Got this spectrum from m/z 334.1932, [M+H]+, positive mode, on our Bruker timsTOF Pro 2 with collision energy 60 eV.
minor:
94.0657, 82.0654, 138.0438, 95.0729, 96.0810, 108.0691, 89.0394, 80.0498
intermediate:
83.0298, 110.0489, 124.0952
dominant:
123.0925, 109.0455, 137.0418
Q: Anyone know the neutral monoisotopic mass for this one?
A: 333.1853
Q: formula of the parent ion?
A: C18H25FN3O2+
Q: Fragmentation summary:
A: 109.0455 C7H6F+
Q: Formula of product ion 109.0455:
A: C7H6F+
Q: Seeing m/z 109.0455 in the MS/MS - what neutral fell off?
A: C11H19N3O2
Q: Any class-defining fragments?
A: 109.0455 = fluorobenzyl
Q: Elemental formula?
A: C18H24FN3O2
Q: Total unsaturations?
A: 8
Q: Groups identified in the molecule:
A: amide; methoxy; benzene ring; pyrazole; aryl fluoride
Q: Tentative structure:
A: COCCN(Cc1c(C)nn(C)c1C)C(=O)c1ccc(C)c(F)c1
